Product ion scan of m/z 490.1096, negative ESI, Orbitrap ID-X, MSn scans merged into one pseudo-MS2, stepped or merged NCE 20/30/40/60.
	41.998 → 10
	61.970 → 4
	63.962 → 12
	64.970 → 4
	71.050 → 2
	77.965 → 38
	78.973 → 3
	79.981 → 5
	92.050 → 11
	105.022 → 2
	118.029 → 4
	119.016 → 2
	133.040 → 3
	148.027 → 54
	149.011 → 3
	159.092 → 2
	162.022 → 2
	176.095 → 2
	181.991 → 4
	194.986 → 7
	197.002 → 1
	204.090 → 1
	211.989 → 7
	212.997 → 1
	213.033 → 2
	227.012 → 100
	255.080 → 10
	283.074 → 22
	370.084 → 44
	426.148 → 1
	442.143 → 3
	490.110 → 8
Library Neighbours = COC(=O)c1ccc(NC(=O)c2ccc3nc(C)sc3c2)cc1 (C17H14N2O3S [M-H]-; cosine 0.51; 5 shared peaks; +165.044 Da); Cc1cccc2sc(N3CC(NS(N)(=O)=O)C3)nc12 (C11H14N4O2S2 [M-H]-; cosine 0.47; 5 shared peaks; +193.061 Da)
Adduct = [M-H]-
Formula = C22H25N3O6S2
Smiles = CC1(C)CS(=O)(=O)N(c2ccc(OC)c(S(=O)(=O)NCCc3c[nH]c4ccccc34)c2)C1=O
